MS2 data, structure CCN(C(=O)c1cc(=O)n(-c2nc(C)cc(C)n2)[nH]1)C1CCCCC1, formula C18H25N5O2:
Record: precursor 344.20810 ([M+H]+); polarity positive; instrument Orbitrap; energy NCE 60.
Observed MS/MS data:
intense, above 30% of base peak: 134.07132, 161.08228, 189.07722 | moderate, 5-30%: 55.05426, 123.07909, 125.07098, 235.08295 | faint, below 5%: 79.05427, 83.08558, 95.06042, 106.06514, 150.06628, 216.08818
